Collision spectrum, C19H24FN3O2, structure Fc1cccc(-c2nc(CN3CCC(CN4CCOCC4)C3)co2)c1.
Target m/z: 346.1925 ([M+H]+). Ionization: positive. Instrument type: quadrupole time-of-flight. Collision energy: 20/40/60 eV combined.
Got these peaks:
-----
100.0762 = 15
101.0391 = 9
121.0455 = 48
148.0564 = 20
176.0514 = 20
259.1250 = 16
346.1946 = 100
-----
